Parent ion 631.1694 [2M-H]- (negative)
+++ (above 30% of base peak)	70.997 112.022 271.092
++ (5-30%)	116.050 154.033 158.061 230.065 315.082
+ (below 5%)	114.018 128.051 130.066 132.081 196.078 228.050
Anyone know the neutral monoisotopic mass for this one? 316.0882. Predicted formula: C16H16N2O3S. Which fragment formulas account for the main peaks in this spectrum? 271.092 C15H15N2OS-; 230.065 C13H12NOS-; 154.033 C7H8NOS-; 132.081 C9H10N-; 130.066 C9H8N-; 116.050 C8H6N-; 112.022 C5H6NS-. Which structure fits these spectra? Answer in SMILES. s1c(C)nc(C)c1C(=O)N1CC(CC(=O)O)c2ccccc21. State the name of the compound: 2-[1-(2,4-dimethyl-1,3-thiazole-5-carbonyl)-2,3-dihydro-1H-indol-3-yl]acetic acid. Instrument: Bruker timsTOF Pro 2. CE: 60 eV. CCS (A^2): 240.6.
